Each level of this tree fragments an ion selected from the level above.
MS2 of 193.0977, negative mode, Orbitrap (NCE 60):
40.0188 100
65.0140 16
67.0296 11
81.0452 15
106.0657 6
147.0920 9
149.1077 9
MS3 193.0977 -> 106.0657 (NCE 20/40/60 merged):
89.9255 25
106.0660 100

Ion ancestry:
C10H13N2O2- -(C3H5NO2)-> C7H8N-
1. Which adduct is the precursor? [M-H]-
2. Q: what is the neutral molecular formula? C10H14N2O2
3. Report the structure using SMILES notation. C1(c2cc(C(=O)O)n[nH]2)CCCCC1
